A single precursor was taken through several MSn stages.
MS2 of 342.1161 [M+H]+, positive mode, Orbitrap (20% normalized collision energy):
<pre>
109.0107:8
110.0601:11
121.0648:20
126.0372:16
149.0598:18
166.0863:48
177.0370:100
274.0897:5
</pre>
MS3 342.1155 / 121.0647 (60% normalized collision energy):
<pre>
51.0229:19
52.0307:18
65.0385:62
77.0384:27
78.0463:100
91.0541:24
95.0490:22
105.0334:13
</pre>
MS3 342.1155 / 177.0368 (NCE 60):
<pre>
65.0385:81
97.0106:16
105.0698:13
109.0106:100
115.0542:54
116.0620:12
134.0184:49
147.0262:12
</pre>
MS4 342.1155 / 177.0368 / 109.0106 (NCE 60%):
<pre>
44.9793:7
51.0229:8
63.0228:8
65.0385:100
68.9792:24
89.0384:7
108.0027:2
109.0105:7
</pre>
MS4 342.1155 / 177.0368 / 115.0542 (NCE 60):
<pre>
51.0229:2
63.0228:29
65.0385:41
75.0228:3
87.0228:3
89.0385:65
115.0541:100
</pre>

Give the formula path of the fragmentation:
C19H20NO3S+, minus C11H11NO2S gives C8H9O+
C19H20NO3S+, minus C9H11NO2 gives C10H9OS+, minus C4H4O gives C6H5S+
C19H20NO3S+, minus C9H11NO2 gives C10H9OS+, minus CH2OS gives C9H7+
Q: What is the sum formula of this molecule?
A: C19H19NO3S
Q: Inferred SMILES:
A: COc1cccc(CC(=O)NCC(c2ccco2)c2cccs2)c1
